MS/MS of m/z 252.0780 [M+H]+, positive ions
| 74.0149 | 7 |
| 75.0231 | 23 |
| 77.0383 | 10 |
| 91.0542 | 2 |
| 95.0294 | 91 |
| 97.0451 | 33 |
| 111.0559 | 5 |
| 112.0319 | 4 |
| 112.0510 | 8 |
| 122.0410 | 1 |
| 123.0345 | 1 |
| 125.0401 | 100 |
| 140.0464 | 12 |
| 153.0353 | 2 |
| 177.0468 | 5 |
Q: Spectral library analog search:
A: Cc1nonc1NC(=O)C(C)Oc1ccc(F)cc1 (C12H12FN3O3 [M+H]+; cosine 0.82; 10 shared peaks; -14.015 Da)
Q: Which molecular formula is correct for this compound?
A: C11H10FN3O3
Q: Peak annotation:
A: 125.0401 C7H6FO+; 112.0510 C4H6N3O+; 97.0451 C6H6F+; 95.0294 C6H4F+; 77.0383 C6H5+; 75.0231 C6H3+
Q: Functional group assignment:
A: amide; benzene ring; aryl fluoride
Q: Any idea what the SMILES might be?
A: Cc1nonc1NC(=O)COc1ccc(F)cc1
Q: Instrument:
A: Bruker timsTOF Pro 2
Q: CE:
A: 20/40/60 eV combined
Q: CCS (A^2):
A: 154.4
